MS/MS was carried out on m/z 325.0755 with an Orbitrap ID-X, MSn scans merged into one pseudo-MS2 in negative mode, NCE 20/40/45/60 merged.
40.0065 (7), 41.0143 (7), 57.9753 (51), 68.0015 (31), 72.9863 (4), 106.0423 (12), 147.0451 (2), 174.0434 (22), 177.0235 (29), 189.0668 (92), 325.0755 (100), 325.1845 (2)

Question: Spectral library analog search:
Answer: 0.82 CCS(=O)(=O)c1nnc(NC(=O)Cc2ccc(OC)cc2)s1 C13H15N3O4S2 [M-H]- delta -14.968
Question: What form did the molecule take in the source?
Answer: [M-H]-
Question: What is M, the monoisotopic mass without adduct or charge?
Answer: 326.0837
Question: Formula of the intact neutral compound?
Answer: C16H14N4O2S
Question: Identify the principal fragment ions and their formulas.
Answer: 177.0235 C7H5N4S-, 106.0423 C7H6O-
Question: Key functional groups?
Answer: amide; methoxy; benzene ring; pyridine
Question: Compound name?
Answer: EiM08-38386
Question: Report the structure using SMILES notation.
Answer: c1(NC(=O)Cc2ccc(OC)cc2)nnc(-c2cccnc2)s1
